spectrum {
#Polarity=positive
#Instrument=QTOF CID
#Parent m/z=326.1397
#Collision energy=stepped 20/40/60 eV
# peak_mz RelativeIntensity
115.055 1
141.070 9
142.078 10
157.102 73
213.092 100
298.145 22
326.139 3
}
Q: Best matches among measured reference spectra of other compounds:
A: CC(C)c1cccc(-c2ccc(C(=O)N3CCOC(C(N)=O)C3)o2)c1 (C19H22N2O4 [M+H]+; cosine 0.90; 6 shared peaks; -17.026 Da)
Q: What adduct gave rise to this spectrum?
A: [M+H]+
Q: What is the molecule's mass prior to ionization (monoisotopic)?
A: 325.1314
Q: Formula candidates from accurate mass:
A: C19H19NO4 (+3.1 ppm), C11H21ClF5N3 (-6.1 ppm), C13H20N5O3P (+6.3 ppm), C13H28NO2PS2 (+7.7 ppm), C12H24FN3O2S2 (+9.3 ppm); 43 CHNOPSFCl formulas within 10 ppm
Q: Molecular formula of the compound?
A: C19H19NO4
Q: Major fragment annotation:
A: 298.145 C18H20NO3+; 213.092 C14H13O2+
Q: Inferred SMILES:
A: Cc1ccc(OC(C)C(=O)Oc2ccc3c(c2)CCC(=O)N3)cc1
